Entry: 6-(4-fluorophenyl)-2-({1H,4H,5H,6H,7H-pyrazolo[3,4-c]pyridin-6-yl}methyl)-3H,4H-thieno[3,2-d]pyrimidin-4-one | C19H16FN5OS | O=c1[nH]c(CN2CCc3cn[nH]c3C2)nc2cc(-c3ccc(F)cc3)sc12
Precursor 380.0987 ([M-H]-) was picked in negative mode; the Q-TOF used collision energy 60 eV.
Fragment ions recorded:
strong (>30%): 216.017 [C11H5FN2S-] 258.027 259.034
medium (5-30%): 81.976 93.046 [C5H5N2-] 151.002 202.013 215.020 216.028 257.019 [C13H6FN2OS-] 270.014 [C13H5FN3OS-] 274.046 [C13H9FN3OS-] 286.044
weak (<5%): 177.018 183.037 245.019 [C12H6FN2OS-] 260.047 284.029
CCS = 197.2
